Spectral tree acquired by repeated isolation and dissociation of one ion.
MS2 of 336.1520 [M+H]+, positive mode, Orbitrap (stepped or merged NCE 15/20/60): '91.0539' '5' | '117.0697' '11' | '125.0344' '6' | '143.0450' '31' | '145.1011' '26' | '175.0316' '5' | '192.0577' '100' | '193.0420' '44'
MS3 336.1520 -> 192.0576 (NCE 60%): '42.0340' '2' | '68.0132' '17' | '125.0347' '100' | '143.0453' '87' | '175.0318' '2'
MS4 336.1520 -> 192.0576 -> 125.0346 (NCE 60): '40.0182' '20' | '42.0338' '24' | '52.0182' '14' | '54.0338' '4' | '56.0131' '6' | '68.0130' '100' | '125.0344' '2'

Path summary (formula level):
C17H20F2N3O2+ -(C11H12)-> C6H8F2N3O2+ -(CH3F2N)-> C5H5N2O2+
Formula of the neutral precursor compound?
C17H19F2N3O2
Structure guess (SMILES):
Cn1nc(C(=O)NC2(C)CCCc3ccccc32)cc1OC(F)F
